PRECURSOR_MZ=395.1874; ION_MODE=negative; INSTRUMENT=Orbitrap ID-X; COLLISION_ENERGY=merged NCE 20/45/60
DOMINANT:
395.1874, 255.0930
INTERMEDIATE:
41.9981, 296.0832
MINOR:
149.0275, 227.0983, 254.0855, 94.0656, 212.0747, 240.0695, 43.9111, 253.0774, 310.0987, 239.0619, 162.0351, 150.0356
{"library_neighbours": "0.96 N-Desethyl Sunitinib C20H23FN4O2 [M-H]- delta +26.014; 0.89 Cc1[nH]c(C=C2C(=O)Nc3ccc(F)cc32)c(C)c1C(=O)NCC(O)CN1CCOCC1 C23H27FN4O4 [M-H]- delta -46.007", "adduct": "[M-H]-", "formula": "C22H25FN4O2", "precursor_ion": "C22H24FN4O2-", "fragments": "227.0983 C14H12FN2-, 94.0656 C6H8N-, 41.9981 CNO-", "name": "Toceranib", "smiles": "Cc1[nH]c(C=C2C(=O)Nc3ccc(F)cc32)c(C)c1C(=O)NCCN1CCCC1"}
